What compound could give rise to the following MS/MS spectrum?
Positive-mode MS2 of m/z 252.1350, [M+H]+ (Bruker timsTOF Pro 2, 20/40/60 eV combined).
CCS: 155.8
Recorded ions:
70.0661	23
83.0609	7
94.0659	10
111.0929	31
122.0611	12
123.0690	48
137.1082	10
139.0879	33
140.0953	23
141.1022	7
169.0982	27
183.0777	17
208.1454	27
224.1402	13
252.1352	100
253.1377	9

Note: [M+H]+ assumed; M = 252.1350 - 1.0073 = 251.1277 Da.
9 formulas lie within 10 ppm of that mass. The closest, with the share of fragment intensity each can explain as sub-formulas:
C9H18FN3O4 -1.6 ppm, 28%
C12H17N3O3 +2.9 ppm, 95%
C10H19F2N3S +3.8 ppm, 33%
C7H18ClN7O +6.3 ppm, 66%
C10H14FN7 -7.0 ppm, 29%
C7H18ClN7O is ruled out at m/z 208.1454, a fragment that C12H17N3O3 explains as C11H18N3O+.
best_formula=C12H17N3O3 ppm_error=+2.9 rdbe=6
Subformula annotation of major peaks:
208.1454 C11H18N3O+, loss of CO2
169.0982 C8H13N2O2+, loss of C4H5NO
140.0953 C7H12N2O+, loss of C5H6NO2
139.0879 C7H11N2O+, loss of C5H7NO2
123.0690 C7H9NO+, loss of C5H9N2O2
111.0929 C6H11N2+, loss of C6H7NO3
70.0661 C4H8N+, loss of C8H10N2O3; pyrrolinium (proline/pyrrolidine immonium)
Pretty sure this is CCCc1nn(C2CCN(C3CC3)C2=O)c(=O)o1 - formula checks out as C12H17N3O3.
